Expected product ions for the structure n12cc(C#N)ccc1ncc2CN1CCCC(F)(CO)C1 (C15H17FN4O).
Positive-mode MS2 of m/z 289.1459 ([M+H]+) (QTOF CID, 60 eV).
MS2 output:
76.056 31
88.055 19
96.081 100
98.097 28
103.029 54
128.087 73
144.056 100
146.099 32
CCS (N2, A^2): 166.4
